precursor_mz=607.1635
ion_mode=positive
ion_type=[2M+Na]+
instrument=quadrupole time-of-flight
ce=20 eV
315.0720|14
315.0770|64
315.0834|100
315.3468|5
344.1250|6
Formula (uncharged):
C14H16N2O3S
Parent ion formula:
C28H32N4NaO6S2+
